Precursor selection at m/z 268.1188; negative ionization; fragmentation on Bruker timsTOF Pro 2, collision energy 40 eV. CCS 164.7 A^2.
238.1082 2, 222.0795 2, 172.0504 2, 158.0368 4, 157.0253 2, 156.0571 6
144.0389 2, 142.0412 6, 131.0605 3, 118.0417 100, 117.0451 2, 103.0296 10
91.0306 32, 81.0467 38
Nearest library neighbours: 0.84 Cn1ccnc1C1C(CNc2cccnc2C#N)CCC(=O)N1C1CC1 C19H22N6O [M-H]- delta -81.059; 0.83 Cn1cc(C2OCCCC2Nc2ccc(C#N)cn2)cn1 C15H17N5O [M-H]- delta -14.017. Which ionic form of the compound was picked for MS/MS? [M-H]-. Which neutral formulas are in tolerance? C8H20ClN5O3 (+2.3 ppm), C14H23NS2 (-4.1 ppm), C14H15N5O (-5.9 ppm), C17H19NS (+8.4 ppm); 15 CHNOPSFCl formulas within 10 ppm. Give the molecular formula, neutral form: C14H15N5O. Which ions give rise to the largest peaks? 158.0368 C8H4N3O-, 156.0571 C9H6N3-, 142.0412 C8H4N3-, 131.0605 C8H7N2-, 118.0417 C6H4N3-, 103.0296 C6H3N2-, 91.0306 C5H3N2-, 81.0467 C4H5N2-. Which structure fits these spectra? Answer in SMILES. Cn1cc(C2OCCC2Nc2cc(C#N)ccn2)cn1. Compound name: 2-{[(2R,3S)-2-(1-methyl-1H-pyrazol-4-yl)oxolan-3-yl]amino}pyridine-4-carbonitrile.
